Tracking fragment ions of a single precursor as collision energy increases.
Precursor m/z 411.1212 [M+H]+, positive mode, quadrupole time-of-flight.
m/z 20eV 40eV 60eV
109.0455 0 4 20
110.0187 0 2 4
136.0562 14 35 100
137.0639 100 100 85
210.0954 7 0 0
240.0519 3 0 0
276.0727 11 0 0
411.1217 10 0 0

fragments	276.0727 C11H18NO3S2+, 136.0562 C8H7FN+, 109.0455 C7H6F+
formula	C19H23FN2O3S2
name	N-(2-{5-[(5-fluoro-2,3-dihydro-1H-indol-1-yl)sulfonyl]thiophen-2-yl}ethyl)-2,2-dimethylpropanamide
smiles	CC(C)(C)C(=O)NCCc1ccc(S(=O)(=O)N2CCc3cc(F)ccc32)s1
